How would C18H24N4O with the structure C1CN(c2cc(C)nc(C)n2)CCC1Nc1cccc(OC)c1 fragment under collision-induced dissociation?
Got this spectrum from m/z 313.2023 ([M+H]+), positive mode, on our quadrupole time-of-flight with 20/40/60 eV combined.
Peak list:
MAJOR, 30-100% at m/z 136.0875 313.2029.
MODERATE, 5-30% at m/z 108.0686 109.0759 148.0865 149.0959 162.1021 190.1348.
Collision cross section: 186.4
